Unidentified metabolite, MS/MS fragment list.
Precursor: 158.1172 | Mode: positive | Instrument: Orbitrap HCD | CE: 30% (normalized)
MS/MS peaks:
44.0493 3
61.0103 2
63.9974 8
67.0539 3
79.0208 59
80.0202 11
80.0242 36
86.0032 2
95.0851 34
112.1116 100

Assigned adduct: [M+H]+. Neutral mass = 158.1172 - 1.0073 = 157.1099 Da.
A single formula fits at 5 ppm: C8H15NO2 (-2.3 ppm; RDBE 2).
Given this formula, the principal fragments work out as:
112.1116 C7H14N+, loss of formic acid (or H2O + CO) (CH2O2)
95.0851 C7H11+, loss of CH5NO2
44.0493 C2H6N+, loss of C6H10O2
Fragments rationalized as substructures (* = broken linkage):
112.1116 *C1(N)CCCCC1C
95.0851 *C1(*)CCCCC1C
Structure: CC1CCCCC1(N)C(=O)O (C8H15NO2).
Which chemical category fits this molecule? Organic acids and derivatives > Carboxylic acids and derivatives
